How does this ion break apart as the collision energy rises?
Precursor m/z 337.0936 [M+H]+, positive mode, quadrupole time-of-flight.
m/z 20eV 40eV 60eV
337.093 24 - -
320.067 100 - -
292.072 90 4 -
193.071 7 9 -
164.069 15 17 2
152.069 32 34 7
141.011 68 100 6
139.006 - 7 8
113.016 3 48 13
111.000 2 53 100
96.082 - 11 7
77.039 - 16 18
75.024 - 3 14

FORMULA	C14H16ClF3N2O2
NAME	1-[5-amino-2-(trifluoromethyl)piperidin-1-yl]-2-(4-chlorophenoxy)ethan-1-one
SMILES	NC1CCC(C(F)(F)F)N(C(=O)COc2ccc(Cl)cc2)C1
